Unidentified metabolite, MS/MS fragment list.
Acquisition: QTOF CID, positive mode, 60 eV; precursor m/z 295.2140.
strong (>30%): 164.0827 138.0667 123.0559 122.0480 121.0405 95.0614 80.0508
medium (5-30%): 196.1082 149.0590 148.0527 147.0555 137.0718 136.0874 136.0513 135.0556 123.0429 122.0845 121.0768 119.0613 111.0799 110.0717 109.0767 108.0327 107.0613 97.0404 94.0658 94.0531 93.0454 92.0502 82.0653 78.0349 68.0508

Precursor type [M+H]+; M(neutral) = 295.2140 - 1.0073 = 294.2067 Da.
We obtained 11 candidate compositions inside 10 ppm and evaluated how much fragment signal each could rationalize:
C15H26N4O2 +3.9 ppm, 98%
C10H27ClN8 +6.8 ppm, 49%
C20H26N2 -9.8 ppm, 42%
Assigning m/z 97.0404 as C4H5N2O+ works for C15H26N4O2; the same peak has no subformula in C10H27ClN8.
Looks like C15H26N4O2 is the answer: fragments fit, +3.9 ppm, RDBE 5.
How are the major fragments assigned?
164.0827 C8H10N3O+, loss of C7H17NO
138.0667 C6H8N3O+, loss of C9H19NO
121.0405 C6H5N2O+, loss of C9H22N2O
95.0614 C5H7N2+, loss of C10H20N2O2
80.0508 C5H6N+, loss of C10H21N3O2
ID: COCCn1nc(C)c(NC(=O)NC2CCCCC2)c1C  FORMULA: C15H26N4O2
